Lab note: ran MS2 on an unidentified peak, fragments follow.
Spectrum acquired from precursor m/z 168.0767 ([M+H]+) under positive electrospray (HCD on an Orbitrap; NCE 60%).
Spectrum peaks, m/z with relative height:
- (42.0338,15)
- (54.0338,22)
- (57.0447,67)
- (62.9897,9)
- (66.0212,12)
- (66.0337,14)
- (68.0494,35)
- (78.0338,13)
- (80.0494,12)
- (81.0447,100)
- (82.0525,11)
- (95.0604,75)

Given [M+H]+, one obtains M = 168.0767 - 1.0073 = 167.0694 Da.
No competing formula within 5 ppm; C7H9N3O2 fits at -0.3 ppm with RDBE 5.
With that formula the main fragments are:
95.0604 C5H7N2+, loss of C2H3NO2
81.0447 C4H5N2+, loss of C3H5NO2
78.0338 C5H4N+, loss of C2H6N2O2
Interpreted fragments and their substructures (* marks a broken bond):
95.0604 *c1cc(C)nc(*)n1
The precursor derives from 6-Methyl-2-(methylamino)pyrimidine-4-carboxylic acid (C7H9N3O2), SMILES CNc1nc(C)cc(C(=O)O)n1.
